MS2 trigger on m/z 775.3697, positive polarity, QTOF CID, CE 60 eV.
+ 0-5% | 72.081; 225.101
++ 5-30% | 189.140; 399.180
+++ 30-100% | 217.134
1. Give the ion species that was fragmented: [2M+Na]+
2. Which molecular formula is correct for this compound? C22H24N4O2
3. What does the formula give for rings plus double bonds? 13
4. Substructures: lactam; tertiary amine; benzene ring
5. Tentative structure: Cc1ccccc1-c1nc(CN(C)C2CCN(Cc3ccccc3)C2=O)no1
